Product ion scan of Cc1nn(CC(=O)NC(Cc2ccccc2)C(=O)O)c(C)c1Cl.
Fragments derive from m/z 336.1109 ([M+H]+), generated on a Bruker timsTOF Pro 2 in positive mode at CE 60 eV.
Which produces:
{143.037, 1.00}
{116.026, 0.21}
{102.011, 0.20}
{77.039, 0.16}
{81.058, 0.15}
{80.050, 0.15}
{103.055, 0.09}
{79.055, 0.09}
{117.058, 0.08}
{91.055, 0.07}
{105.070, 0.07}
{107.061, 0.06}
{130.066, 0.05}
{75.000, 0.05}
{108.068, 0.04}
{120.081, 0.04}
Collision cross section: 176.9
